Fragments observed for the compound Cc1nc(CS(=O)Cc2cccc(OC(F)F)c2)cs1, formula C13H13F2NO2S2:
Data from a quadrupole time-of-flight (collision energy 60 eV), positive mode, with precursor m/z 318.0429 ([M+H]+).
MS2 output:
dominant, 30-100%: [70.995, 113.030]
intermediate, 5-30%: [72.003, 107.050, 109.046, 112.022]
minor, 0-5%: [72.991, 77.039, 83.030, 115.026, 157.046]
Ion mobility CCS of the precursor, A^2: 158.5
